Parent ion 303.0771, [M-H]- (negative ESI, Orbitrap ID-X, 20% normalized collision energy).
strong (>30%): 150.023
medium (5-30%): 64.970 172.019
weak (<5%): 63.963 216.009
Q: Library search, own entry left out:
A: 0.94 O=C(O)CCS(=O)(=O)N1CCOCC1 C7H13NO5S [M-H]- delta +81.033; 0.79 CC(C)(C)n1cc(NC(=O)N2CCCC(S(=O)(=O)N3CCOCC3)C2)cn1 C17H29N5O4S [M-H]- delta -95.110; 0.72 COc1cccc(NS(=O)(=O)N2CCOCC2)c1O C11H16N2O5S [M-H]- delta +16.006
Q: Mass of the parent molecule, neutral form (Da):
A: 304.0841
Q: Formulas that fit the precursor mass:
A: C10H16N4O5S (+0.8 ppm), C11H12N8OS (-3.6 ppm), C12H18Cl2N4O (-4.6 ppm); 32 CHNOPSFCl formulas within 5 ppm
Q: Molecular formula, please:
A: C10H16N4O5S
Q: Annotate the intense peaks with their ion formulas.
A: 172.019 C5H6N3O2S-, 150.023 C4H8NO3S-, 64.970 HO2S-
Q: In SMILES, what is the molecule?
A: Cn1nccc1C(NS(=O)(=O)N1CCOCC1)C(=O)O
